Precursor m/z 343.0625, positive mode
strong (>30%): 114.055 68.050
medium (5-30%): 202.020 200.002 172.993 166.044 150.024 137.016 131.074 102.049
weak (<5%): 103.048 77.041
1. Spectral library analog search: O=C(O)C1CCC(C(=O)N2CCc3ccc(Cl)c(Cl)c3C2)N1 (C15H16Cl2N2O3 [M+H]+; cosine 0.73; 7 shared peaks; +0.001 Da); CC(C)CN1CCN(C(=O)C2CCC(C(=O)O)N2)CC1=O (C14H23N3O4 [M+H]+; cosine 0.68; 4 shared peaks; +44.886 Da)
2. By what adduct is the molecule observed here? [M+H]+
3. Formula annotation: C15H16Cl2N2O3
4. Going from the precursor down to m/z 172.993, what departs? C7H10N2O3
5. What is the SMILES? OC(=O)C1CCC(C(=O)N2CCc3c(ccc(Cl)c3Cl)C2)N1
6. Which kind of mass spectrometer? Bruker timsTOF Pro 2
7. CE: 60 eV
8. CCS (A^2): 179.0
